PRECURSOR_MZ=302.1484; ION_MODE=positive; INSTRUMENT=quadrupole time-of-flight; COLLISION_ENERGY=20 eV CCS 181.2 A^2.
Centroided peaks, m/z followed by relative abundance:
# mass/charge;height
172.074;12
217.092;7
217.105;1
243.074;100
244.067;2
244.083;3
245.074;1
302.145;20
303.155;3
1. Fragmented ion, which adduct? [M+Na]+
2. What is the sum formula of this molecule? C14H21N3O3
3. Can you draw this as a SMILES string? CCCNC(=O)NC(=O)CNc1ccccc1OCC
